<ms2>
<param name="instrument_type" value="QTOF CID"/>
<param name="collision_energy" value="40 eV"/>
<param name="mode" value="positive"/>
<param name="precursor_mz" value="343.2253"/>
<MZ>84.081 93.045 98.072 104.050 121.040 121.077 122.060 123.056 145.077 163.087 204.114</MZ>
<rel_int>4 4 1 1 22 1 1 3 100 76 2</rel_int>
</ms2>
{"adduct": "[M+H]+", "fragments": "163.087 C9H11N2O+; 145.077 C9H9N2+; 121.040 C6H5N2O+; 93.045 C5H5N2+; 84.081 C5H10N+", "formula": "C18H26N6O", "smiles": "Cc1nc(C)n(C2CCCN(C(=O)c3cccnc3NC(C)C)C2)n1"}
